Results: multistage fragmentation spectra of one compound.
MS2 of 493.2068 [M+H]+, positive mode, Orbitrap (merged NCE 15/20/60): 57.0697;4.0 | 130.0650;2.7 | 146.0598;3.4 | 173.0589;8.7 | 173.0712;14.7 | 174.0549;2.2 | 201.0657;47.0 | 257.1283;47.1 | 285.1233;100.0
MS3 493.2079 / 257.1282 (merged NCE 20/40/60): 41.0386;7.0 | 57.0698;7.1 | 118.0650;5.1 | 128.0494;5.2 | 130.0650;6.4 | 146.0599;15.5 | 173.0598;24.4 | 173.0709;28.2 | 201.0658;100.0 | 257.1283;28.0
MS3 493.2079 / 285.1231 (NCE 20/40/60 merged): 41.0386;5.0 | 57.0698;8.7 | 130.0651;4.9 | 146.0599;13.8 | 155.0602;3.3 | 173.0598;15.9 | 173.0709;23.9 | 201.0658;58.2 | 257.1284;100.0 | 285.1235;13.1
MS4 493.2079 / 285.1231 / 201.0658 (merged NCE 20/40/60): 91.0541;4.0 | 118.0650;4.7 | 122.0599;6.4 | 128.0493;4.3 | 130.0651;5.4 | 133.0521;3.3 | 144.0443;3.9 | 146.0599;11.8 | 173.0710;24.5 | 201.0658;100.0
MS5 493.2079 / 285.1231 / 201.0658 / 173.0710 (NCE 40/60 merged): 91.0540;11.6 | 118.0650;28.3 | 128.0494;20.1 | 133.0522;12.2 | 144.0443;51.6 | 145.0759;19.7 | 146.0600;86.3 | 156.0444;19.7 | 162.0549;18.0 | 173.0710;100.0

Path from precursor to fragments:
C26H29N4O6+, minus C11H12N2O4 gives C15H17N2O2+
Which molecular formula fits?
C26H28N4O6
Exam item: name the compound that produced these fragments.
6-(4-BUTOXYPHENYL)-2-{[3-(3,4,5-TRIMETHOXYPHENYL)-1,2,4-OXADIAZOL-5-YL]METHYL}-2,3-DIHYDROPYRIDAZIN-3-ONE
Tentative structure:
CCCCOc1ccc(-c2ccc(=O)n(Cc3nc(-c4cc(OC)c(OC)c(OC)c4)no3)n2)cc1
